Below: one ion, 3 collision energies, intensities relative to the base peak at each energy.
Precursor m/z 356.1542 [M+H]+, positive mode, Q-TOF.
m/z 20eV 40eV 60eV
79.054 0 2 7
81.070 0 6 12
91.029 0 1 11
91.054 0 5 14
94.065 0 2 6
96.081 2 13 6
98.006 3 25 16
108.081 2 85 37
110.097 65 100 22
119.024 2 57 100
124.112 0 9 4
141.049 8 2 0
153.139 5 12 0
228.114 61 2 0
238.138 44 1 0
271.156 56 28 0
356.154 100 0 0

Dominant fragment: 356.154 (C18H22N5OS+) at low energy, 119.024 (C6H3N2O+) at high energy.
fragments: 271.156 C15H19N4O+, 238.138 C12H20N3S+, 228.114 C13H14N3O+, 153.139 C9H17N2+, 119.024 C6H3N2O+, 110.097 C7H12N+, 108.081 C7H10N+, 98.006 C4H4NS+
formula: C18H21N5OS
smiles: CN(Cc1nccs1)C1CC12CCN(C(=O)c1c[nH]c(C#N)c1)CC2
